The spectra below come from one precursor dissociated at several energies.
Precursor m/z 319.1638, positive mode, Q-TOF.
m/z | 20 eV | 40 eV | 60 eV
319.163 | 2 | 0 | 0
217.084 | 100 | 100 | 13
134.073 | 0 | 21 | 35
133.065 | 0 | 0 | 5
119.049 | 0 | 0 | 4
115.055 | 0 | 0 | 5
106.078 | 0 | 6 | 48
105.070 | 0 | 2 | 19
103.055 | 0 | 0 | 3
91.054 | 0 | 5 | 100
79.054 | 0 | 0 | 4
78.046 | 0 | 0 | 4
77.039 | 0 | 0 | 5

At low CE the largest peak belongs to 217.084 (C11H12F3O+); by high CE, 91.054 (C7H7+) is largest.
Ion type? [M+H]+. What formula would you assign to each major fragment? 217.084 C11H12F3O+; 106.078 C8H10+; 105.070 C8H9+; 91.054 C7H7+. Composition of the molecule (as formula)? C15H21F3N2O2. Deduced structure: Cc1cc(CN(C)C(C)C(N)=O)cc(C)c1OCC(F)(F)F.
